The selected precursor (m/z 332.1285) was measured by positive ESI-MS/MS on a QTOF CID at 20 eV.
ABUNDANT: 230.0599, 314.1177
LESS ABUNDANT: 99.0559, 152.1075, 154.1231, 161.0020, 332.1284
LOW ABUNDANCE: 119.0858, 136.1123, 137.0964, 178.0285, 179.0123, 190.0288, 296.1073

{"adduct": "[M+H]+", "neutral_losses": "H2O (water) to 314.1177", "formula": "C13H21N3O5S", "smiles": "Cc1onc(N)c1S(=O)(=O)N1CCCCC1CCCC(=O)O"}
